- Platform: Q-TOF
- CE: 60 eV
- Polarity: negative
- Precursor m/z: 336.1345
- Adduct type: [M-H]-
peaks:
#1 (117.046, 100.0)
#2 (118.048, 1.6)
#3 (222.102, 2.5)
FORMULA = C19H19N3O3
FRAGMENTS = 117.046 C7H5N2-
RDBE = 12
SMILES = O=C(Nc1cccc(Cn2cnc3ccccc32)c1)C1COCCO1
